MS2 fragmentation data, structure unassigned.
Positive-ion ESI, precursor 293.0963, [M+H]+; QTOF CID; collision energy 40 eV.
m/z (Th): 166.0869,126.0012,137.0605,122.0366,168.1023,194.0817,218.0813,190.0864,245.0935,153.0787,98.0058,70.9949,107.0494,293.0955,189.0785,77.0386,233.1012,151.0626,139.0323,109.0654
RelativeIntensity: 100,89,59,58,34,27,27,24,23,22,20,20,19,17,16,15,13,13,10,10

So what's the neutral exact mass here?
292.0882
What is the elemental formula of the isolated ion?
C14H17N2O3S+
Which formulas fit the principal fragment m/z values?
168.1023 C9H14NO2+, 166.0869 C9H12NO2+, 137.0605 C8H9O2+, 126.0012 C5H4NOS+, 122.0366 C7H6O2+
Fragment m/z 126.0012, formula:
C5H4NOS+
What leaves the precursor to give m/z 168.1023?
C5H3NOS
Do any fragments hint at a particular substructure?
77.0386 = phenyl
Composition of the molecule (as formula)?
C14H16N2O3S
Compute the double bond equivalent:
8
Please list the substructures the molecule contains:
amide; methoxy; benzene ring; thiazole
Compound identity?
N-(3,5-dimethoxyphenyl)-N,4-dimethyl-1,3-thiazole-5-carboxamide
Structure, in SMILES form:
c1(N(C)C(=O)c2scnc2C)cc(OC)cc(OC)c1
